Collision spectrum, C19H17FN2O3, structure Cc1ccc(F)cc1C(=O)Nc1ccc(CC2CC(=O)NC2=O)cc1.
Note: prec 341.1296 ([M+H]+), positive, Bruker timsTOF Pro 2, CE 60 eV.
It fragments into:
[83.0294,14]
[109.0455,100]
[137.0405,40]
